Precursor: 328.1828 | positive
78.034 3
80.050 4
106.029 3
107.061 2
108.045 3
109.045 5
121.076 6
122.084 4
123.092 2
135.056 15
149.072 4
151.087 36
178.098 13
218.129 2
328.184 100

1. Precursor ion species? [M+H]+
2. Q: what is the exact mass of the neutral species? 327.1747
3. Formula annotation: C19H22FN3O
4. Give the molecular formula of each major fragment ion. 178.098 C9H12N3O+, 151.087 C8H11N2O+, 149.072 C8H9N2O+, 135.056 C7H7N2O+, 122.084 C7H10N2+, 121.076 C7H9N2+, 109.045 C7H6F+
5. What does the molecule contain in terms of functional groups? amide, benzene ring, pyridine, pyrrolidine, aryl fluoride
6. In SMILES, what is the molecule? CN(C)c1ccc(C(=O)N2CCC(Cc3ccc(F)cc3)C2)cn1
7. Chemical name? 5-{3-[(4-fluorophenyl)methyl]pyrrolidine-1-carbonyl}-N,N-dimethylpyridin-2-amine
8. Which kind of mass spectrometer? Bruker timsTOF Pro 2
9. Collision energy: stepped 20/40/60 eV
10. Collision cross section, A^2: 178.8
